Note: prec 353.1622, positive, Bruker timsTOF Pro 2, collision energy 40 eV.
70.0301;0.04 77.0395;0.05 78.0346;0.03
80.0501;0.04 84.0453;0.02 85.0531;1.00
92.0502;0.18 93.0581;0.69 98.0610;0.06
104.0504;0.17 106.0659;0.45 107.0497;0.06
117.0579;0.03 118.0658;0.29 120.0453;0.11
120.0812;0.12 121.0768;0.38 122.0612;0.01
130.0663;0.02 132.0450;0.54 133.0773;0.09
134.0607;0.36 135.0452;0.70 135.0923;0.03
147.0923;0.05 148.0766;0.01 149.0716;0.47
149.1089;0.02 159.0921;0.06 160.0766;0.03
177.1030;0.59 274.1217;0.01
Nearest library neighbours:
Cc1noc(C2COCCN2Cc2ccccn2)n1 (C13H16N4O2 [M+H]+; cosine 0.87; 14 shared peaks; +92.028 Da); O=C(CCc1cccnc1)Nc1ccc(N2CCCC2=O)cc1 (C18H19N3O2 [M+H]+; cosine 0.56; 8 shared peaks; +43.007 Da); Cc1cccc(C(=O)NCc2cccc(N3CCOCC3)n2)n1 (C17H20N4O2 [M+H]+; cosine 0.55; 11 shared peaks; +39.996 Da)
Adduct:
[M+H]+
Possible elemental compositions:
C18H28Cl2F2 (+3.7 ppm), C19H20N4O3 (+3.9 ppm), C17H22F2N4S (+4.5 ppm); 54 CHNOPSFCl formulas within 10 ppm
Formula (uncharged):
C19H20N4O3
Functional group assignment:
methoxy, tertiary amine, benzene ring, pyridine, morpholine
Assigned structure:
COc1ccc(-c2nc(C3CN(Cc4ccccn4)CCO3)no2)cc1
Which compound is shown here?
2-[5-(4-methoxyphenyl)-1,2,4-oxadiazol-3-yl]-4-[(pyridin-2-yl)methyl]morpholine
